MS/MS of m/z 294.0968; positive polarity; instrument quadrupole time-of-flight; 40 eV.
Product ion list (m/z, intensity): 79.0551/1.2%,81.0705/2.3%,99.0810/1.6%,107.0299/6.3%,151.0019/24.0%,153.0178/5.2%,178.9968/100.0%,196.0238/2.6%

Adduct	[M+H]+
Formula	C15H16FNO2S
Smiles	CC(NC(=O)c1cc2c(F)cccc2s1)C1CCCO1
